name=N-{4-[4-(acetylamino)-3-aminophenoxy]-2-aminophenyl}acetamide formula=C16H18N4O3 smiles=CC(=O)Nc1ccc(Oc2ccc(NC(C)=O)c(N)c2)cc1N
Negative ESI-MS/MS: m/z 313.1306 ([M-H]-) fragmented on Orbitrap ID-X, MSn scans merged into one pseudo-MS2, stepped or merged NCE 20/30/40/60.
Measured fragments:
m/z,Height,label
313.130,245,C16H17N4O3-
271.119,409,C14H15N4O2-
253.109,58,C14H13N4O-
229.109,999,C12H13N4O-
165.067,33,C8H9N2O2-
146.049,47,C8H6N2O-
123.057,45,C6H7N2O-
122.049,654,C6H6N2O-
121.041,147,C6H5N2O-
41.003,24,C2HO-
